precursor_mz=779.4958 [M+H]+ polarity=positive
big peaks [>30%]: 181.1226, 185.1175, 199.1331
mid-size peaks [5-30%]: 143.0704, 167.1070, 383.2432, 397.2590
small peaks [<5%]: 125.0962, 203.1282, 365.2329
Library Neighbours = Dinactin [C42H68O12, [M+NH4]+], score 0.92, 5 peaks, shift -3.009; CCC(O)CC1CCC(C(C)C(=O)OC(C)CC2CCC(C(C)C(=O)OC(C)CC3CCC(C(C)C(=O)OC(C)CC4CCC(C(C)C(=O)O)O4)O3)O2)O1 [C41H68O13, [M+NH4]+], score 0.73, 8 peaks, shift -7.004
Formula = C43H70O12
Class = Phenylpropanoids and polyketides / Macrolides and analogues
Np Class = Polyketides > Polyethers
Name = Trinactin
Smiles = CCC1CC2CCC(O2)C(C)C(=O)OC(CC)CC2CCC(O2)C(C)C(=O)OC(CC)CC2CCC(O2)C(C)C(=O)OC(C)CC2CCC(O2)C(C)C(=O)O1
Instrument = Orbitrap ID-X
Collision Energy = NCE 20%
